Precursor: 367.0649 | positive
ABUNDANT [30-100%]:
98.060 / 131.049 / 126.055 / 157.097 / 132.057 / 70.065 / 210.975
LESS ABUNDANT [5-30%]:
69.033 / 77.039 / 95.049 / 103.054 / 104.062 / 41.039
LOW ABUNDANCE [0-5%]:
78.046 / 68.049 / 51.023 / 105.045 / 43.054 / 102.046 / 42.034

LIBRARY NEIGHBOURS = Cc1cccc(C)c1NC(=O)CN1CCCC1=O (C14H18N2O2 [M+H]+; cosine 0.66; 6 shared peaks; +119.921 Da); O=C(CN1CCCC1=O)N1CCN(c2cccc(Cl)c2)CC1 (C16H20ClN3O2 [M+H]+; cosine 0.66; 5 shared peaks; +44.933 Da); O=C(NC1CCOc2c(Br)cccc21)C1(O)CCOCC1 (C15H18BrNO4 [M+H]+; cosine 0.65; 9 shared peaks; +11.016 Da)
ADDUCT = [M+H]+
FORMULA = C16H19BrN2O3
FRAGMENTS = 157.097 C7H13N2O2+; 132.057 C9H8O+; 131.049 C9H7O+; 126.055 C6H8NO2+; 98.060 C5H8NO+
DIAGNOSTIC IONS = 77.039 = phenyl; 70.065 = pyrrolinium (proline/pyrrolidine immonium)
SMILES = N(C)(C(=O)CN1CCCC1=O)C1CCOc2ccc(Br)cc21
INSTRUMENT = Orbitrap ID-X, MSn scans merged into one pseudo-MS2
COLLISION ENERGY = NCE 15/20/40/60 merged
